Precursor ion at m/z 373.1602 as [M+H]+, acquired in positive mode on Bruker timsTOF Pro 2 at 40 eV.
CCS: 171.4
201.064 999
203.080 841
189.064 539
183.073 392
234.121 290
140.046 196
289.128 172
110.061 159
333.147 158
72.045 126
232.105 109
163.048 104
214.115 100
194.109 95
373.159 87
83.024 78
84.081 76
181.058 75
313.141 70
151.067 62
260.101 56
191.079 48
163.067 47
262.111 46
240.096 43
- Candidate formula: C15H19F3N6O2
- Fragment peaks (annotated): 234.121 C10H15F3N3+; 203.080 C9H10F3N2+; 201.064 C9H8F3N2+; 189.064 C8H8F3N2+; 140.046 C5H6N3O2+
- Anyone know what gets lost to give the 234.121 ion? C5H5N3O2
- Assigned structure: Cc1noc(CNC(=O)N(C)CC2CCc3nc(C(F)(F)F)cn3C2)n1
